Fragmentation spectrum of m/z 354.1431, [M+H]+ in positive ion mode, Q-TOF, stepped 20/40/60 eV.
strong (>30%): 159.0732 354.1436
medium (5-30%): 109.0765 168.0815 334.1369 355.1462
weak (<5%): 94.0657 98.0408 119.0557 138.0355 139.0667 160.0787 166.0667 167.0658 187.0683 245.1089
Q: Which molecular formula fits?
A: C17H18F3N3O2
Q: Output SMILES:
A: C1C(C)Oc2cc(F)ccc2N1C(=O)Cc1c(C)nn(C(F)F)c1C
